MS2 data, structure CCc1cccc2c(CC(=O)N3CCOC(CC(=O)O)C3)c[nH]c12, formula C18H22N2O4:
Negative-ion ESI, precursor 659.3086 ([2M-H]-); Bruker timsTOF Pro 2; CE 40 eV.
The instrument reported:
144.066|8%, 184.077|3%, 285.161|12%, 329.151|100%
